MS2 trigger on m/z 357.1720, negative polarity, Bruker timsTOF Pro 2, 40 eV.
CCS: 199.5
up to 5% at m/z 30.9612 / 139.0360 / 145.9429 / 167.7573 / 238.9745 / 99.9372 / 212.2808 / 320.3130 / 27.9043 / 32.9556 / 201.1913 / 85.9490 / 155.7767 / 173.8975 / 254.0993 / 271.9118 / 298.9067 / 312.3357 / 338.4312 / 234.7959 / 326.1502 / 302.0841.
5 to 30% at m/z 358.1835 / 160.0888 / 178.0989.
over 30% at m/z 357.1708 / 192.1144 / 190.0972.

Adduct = [M-H]-
Formula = C19H23FN4O2
Groups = amide, methoxy, benzene ring, pyrrolidine, aryl fluoride
Smiles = COCc1n[nH]c(C2CN(C(=O)c3ccc(F)c(C)c3)CC2C2CC2)n1
Name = 5-[(3R,4R)-4-cyclopropyl-1-(4-fluoro-3-methylbenzoyl)pyrrolidin-3-yl]-3-(methoxymethyl)-1H-1,2,4-triazole
